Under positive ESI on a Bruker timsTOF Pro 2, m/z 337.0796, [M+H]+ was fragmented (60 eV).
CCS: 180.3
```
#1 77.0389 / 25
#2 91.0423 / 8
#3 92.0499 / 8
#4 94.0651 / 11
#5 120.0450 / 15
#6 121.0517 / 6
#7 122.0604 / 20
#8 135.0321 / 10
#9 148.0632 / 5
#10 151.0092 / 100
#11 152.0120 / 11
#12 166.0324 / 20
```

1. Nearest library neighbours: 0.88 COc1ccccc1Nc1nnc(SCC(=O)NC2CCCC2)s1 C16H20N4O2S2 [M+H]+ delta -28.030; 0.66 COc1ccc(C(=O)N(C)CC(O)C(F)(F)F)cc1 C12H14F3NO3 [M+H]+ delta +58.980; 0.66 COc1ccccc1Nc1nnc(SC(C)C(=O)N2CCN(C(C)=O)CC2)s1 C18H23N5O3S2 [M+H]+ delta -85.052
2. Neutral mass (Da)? 336.0715
3. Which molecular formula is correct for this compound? C14H16N4O2S2
4. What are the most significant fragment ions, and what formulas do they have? 122.0604 C7H8NO+, 120.0450 C7H6NO+, 77.0389 C6H5+
5. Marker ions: 77.0389 = phenyl
6. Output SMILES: S(CC(=O)NC1CC1)c1nnc(Nc2ccccc2OC)s1
7. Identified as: N-cyclopropyl-2-({5-[(2-methoxyphenyl)amino]-1,3,4-thiadiazol-2-yl}sulfanyl)acetamide
